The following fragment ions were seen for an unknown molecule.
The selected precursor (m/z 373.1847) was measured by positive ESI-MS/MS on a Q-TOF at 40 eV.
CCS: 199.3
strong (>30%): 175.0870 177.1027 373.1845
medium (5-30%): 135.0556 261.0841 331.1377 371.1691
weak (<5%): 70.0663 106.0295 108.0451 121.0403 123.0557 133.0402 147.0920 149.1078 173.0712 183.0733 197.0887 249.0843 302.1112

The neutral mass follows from [M+H]+ as 373.1847 - 1.0073 = 372.1774 Da.
Formula: C20H22F2N4O, +3.4 ppm, RDBE 11 (one of 71 candidates at 10 ppm).
How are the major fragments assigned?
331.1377 C17H17F2N4O+, loss of C3H6
302.1112 C16H14F2N3O+, loss of pyrrolidine (C4H9N)
177.1027 C10H13N2O+, loss of C10H10F2N2
175.0870 C10H11N2O+, loss of C10H12F2N2
149.1078 C9H13N2+, loss of C11H10F2N2O
147.0920 C9H11N2+, loss of C11H12F2N2O
135.0556 C7H7N2O+, loss of C13H16F2N2
Fragment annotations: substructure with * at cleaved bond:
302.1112 *c1ccc(C(=O)N2CCN(c3cc(F)ccc3F)CC2)cn1
177.1027 *C(=O)c1ccc(N2CCCC2)nc1
175.0870 *C(=O)c1ccc(N2CCCC2)nc1
149.1078 *c1ccc(N2CCCC2)nc1
Note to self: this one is O=C(c1ccc(N2CCCC2)nc1)N1CCN(c2cc(F)ccc2F)CC1, C20H22F2N4O.
